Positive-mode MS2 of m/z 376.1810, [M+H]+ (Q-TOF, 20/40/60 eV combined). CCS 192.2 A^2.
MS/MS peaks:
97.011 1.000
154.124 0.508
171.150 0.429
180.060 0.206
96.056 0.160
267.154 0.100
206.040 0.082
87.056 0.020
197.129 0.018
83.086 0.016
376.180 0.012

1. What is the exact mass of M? 375.1729
2. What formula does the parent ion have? C18H26N5O2S+
3. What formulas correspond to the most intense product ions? 206.040 C9H8N3OS+, 180.060 C8H10N3S+, 171.150 C9H19N2O+, 154.124 C9H16NO+, 97.011 C5H5S+, 96.056 C4H6N3+
4. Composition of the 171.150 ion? C9H19N2O+
5. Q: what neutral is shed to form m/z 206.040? C9H18N2O
6. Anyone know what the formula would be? C18H25N5O2S
7. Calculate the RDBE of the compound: 9
8. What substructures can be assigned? amide, urea, thiophene, pyrazole
9. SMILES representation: n1ccc(NC(=O)NCCNC(=O)CC2CCCC2)n1Cc1cccs1
10. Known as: 2-cyclopentyl-N-{2-[({1-[(thiophen-2-yl)methyl]-1H-pyrazol-5-yl}carbamoyl)amino]ethyl}acetamide
